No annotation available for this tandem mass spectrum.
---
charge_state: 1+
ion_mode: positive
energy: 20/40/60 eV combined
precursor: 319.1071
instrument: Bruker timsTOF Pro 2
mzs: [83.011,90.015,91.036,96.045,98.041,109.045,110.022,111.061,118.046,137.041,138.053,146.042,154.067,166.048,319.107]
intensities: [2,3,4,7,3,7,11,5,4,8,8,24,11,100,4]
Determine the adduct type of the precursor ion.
[M+H]+
Which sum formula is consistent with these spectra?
C14H14F4N2O2
2D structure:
Cc1ccc(F)cc1C(=O)NC1CC(=O)N(CC(F)(F)F)C1
